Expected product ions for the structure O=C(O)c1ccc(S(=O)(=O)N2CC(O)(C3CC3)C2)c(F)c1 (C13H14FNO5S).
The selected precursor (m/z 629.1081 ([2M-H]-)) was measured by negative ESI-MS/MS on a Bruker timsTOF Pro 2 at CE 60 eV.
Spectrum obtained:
270.0608 | 29 <C12H13FNO3S->; 202.9822 | 41 <C7H4FO4S->; 158.9925 | 999 <C6H4FO2S->; 139.0199 | 88 <C7H4FO2->; 95.0304 | 787 <C6H4F->; 93.0346 | 29 <C6H5O->; 75.0241 | 27 <C6H3->
